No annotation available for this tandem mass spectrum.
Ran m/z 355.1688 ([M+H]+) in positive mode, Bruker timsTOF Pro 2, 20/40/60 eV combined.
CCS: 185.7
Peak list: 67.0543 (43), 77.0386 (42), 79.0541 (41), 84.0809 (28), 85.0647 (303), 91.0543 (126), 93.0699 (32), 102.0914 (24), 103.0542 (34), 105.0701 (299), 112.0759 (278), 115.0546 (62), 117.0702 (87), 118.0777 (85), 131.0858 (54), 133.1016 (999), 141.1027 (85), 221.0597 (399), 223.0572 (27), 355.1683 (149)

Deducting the [M+H]+ adduct from the precursor gives 355.1688 - 1.0073 = 354.1615 Da.
Formula: C17H26N2O4S, +0.6 ppm, RDBE 6 (one of 59 candidates at 10 ppm).
Main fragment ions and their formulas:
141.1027 C7H13N2O+, loss of C10H14O3S
133.1016 C10H13+, loss of C7H14N2O4S
117.0702 C9H9+, loss of C8H18N2O4S
112.0759 C6H10NO+, loss of C11H17NO3S
85.0647 C5H9O+, loss of C12H18N2O3S
Spectrum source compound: Cc1cc(C)c(C)c(S(=O)(=O)NCC(=O)NCC2CCCO2)c1C, C17H26N2O4S.
